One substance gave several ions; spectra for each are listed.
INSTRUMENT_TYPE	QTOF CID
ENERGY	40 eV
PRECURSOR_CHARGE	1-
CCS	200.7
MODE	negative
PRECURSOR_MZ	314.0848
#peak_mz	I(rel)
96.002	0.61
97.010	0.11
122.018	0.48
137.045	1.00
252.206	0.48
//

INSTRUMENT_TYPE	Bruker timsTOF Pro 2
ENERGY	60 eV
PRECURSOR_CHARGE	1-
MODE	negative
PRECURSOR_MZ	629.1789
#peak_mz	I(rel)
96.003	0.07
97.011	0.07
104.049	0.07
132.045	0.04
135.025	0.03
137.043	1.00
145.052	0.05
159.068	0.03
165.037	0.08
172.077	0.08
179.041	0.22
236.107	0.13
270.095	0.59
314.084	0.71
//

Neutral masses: 315.0921 from 314.0848 as [M-H]-; 315.0931 from 629.1789 as [2M-H]-.
Which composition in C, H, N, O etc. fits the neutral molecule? C17H17NO3S
Give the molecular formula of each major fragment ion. from the [M-H]- precursor, 137.045 C8H9S-, 97.010 C8H-
Resolved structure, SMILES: Cc1ccc(C2CC2C(=O)NCc2cccc(C(=O)O)c2)s1
